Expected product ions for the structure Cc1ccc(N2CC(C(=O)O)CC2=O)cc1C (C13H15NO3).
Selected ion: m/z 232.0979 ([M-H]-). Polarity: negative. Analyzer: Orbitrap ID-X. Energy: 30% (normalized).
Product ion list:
strong (>30%): 99.0086 188.1077
medium (5-30%): 55.0187 67.0187 120.0817 202.0870 232.0973
weak (<5%): 146.0609
